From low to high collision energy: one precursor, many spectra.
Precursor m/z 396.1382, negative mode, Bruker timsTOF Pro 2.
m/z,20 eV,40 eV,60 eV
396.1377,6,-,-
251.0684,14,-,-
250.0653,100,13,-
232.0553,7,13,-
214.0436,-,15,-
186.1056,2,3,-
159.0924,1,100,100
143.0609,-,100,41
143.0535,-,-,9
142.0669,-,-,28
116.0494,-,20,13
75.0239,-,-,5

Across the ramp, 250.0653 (C11H12N3O2S-) is the base peak at the low end and 159.0924 (C10H11N2-) at the high end.
ADDUCT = [M-H]-
FORMULA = C21H23N3O3S
SMILES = CC(NS(=O)(=O)CCc1ccc2c(c1)CCO2)c1cccc(-n2cccn2)c1
